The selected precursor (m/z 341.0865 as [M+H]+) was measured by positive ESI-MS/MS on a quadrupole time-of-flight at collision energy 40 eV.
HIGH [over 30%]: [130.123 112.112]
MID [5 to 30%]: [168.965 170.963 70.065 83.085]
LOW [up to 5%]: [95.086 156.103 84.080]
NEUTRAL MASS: 340.0786
PRECURSOR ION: C15H22BrN2O2+
FRAGMENTS: 168.965 C7H6Br+, 130.123 C7H16NO+, 112.112 C7H14N+
DIAGNOSTIC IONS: 84.080 = tetrahydropyridinium (piperidine type)
FORMULA: C15H21BrN2O2
RDBE: 6
GROUPS: alcohol, urea, benzene ring, piperidine, aryl bromide
SMILES: CC1(CO)CCN(C(=O)NCc2ccc(Br)cc2)CC1
NAME: N-[(4-bromophenyl)methyl]-4-(hydroxymethyl)-4-methylpiperidine-1-carboxamide
